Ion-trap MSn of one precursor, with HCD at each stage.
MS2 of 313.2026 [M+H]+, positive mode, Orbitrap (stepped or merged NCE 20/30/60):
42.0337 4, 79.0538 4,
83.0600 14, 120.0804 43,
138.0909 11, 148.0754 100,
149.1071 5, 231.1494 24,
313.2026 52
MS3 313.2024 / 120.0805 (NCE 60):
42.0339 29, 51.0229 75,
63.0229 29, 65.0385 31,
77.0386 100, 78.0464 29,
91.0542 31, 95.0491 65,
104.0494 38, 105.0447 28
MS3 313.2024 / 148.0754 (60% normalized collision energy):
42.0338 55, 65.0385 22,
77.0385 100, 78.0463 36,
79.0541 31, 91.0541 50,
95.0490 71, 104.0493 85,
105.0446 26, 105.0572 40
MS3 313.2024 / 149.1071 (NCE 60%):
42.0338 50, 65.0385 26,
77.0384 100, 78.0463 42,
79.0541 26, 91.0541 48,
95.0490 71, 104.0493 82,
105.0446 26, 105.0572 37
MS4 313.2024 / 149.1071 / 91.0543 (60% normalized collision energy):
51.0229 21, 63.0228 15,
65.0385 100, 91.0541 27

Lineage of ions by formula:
C18H25N4O+, minus C10H15N3O gives C8H10N+
C18H25N4O+, minus C9H15N3 gives C9H10NO+
C18H25N4O+, minus C9H12N2O gives C9H13N2+, minus C2H6N2 gives C7H7+
formula: C18H24N4O
smiles: CN(C)c1cccc(C(=O)N2CCCCC2c2ccnn2C)c1
